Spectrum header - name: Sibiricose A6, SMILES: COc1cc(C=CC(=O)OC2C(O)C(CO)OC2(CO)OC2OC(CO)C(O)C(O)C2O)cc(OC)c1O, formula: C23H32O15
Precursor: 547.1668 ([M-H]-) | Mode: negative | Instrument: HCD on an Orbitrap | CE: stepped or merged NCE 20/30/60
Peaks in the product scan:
205.049 (999), 190.026 (606), 59.013 (120), 223.060 (112), 175.003 (79), 71.013 (64), 89.024 (64), 547.166 (63), 341.108 (56), 101.024 (40), 164.047 (36), 179.055 (34), 367.102 (23), 113.024 (22)
